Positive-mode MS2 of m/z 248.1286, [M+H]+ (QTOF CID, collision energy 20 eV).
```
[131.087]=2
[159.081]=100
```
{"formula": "C14H17NO3", "smiles": "CN(CC(=O)O)C(=O)c1ccc2c(c1)CCCC2", "name": "2-[N-methyl-1-(5,6,7,8-tetrahydronaphthalen-2-yl)formamido]acetic acid"}
